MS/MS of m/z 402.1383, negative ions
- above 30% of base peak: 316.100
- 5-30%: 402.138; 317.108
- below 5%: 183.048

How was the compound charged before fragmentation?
[M-H]-
Deduce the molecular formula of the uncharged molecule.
C21H25NO5S
Any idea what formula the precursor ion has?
C21H24NO5S-
Which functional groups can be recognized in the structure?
carboxylic acid; amide; sulfone; benzene ring
Candidate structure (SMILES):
c1cc(C(=O)N(Cc2ccccc2)CC(C)C(=O)O)ccc1S(=O)(=O)C(C)C
Compound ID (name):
3-{N-benzyl-1-[4-(propane-2-sulfonyl)phenyl]formamido}-2-methylpropanoic acid
Instrument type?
Bruker timsTOF Pro 2
CE:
20 eV
Collision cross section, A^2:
204.6
